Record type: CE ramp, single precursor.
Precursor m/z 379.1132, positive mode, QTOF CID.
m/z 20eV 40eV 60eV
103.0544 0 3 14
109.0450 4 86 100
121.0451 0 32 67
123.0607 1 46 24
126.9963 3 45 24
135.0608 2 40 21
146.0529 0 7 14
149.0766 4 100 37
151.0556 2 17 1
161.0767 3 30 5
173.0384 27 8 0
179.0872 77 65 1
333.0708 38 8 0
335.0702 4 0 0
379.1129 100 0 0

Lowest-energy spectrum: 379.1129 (C18H20FN2O4S+) on top. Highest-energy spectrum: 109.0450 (C7H6F+) on top.
Note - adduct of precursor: [M+H]+. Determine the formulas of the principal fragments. 333.0708 C16H14FN2O3S+, 179.0872 C11H12FO+, 161.0767 C11H10F+, 151.0556 C9H8FO+, 149.0766 C10H10F+, 146.0529 C10H7F+, 135.0608 C9H8F+, 126.9963 C4H3N2OS+. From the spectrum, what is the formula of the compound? C18H19FN2O4S. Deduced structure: CCOC(=O)c1csc(NC(=O)C2(c3ccc(F)cc3)CCOCC2)n1.
